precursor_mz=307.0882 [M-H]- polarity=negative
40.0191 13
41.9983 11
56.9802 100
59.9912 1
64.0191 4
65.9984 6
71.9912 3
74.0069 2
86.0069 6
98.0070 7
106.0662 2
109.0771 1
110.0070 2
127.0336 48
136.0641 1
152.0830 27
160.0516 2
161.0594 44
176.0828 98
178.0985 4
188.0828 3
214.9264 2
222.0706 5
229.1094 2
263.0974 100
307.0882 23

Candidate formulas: C13H14ClFN6 (+0.7 ppm), C12H18ClF5O (-3.8 ppm), C13H16N4O3S (+3.8 ppm); 28 CHNOPSFCl formulas within 5 ppm. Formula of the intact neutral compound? C13H16N4O3S. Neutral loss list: CO2 (carbon dioxide) to 263.0974. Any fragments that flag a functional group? 41.9983 = cyanate. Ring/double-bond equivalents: 8. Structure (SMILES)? Cc1nn(C)c(C)c1C(=O)NCCc1nc(C(=O)O)cs1. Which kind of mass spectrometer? Orbitrap ID-X, MSn scans merged into one pseudo-MS2. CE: NCE 15/20/40/60 merged.
